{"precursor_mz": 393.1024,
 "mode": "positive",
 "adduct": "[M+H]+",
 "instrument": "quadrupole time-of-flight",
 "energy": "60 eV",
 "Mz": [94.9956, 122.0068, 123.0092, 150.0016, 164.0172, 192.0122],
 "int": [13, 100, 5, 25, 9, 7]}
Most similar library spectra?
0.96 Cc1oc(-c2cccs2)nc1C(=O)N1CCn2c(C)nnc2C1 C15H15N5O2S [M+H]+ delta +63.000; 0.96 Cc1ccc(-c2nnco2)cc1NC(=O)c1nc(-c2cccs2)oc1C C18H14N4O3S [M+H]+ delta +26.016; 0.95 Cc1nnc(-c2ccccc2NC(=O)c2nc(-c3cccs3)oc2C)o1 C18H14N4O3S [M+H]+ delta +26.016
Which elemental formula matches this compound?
C20H16N4O3S
Interpreted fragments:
192.0122 C9H6NO2S+; 164.0172 C8H6NOS+; 150.0016 C7H4NOS+; 122.0068 C6H4NS+
Detected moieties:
amide, benzene ring, thiophene, pyrimidine
What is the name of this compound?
5-methyl-N-[2-methyl-4-(pyrimidin-2-yloxy)phenyl]-2-(thiophen-2-yl)-1,3-oxazole-4-carboxamide
Write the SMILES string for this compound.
Cc1cc(Oc2ncccn2)ccc1NC(=O)c1nc(-c2cccs2)oc1C
